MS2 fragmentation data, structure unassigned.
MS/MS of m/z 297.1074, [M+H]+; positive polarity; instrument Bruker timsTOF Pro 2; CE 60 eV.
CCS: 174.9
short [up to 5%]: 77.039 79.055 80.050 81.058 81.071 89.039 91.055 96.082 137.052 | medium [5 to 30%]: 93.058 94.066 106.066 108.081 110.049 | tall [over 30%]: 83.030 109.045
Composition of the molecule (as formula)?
C14H17FN2O2S
Any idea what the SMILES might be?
Cc1ccc(S(=O)(=O)N(CCC#N)CC2CC2)cc1F
